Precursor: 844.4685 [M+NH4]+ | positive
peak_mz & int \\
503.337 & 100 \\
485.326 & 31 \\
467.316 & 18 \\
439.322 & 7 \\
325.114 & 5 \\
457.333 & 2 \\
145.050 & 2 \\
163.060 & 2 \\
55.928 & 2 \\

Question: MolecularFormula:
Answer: C42H66O16
Question: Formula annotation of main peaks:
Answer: 503.337 C30H47O6+; 485.326 C30H45O5+; 467.316 C30H43O4+
Question: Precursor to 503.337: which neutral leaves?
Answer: C12H23NO10
Question: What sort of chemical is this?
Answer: Prenol lipids / Triterpenoids
Question: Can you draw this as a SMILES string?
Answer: C1(C)(C)CCC2(C(=O)OC3OC(COC4OC(CO)C(O)C(O)C4O)C(O)C(O)C3O)CCC3(C)C(=CCC4C5(C)CCC(O)C(C)(C(=O)O)C5CCC43C)C2C1O
Question: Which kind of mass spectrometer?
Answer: Orbitrap ID-X
Question: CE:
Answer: NCE 15
